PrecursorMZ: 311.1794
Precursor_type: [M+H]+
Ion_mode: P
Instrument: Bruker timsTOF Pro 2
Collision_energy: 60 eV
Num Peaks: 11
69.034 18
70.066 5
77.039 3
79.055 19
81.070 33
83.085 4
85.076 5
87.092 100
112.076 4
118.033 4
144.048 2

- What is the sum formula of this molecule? C16H26N2O2S
- In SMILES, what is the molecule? O=C(CSCC1CCCC1)N1CCN(C(=O)C2CC2)CC1
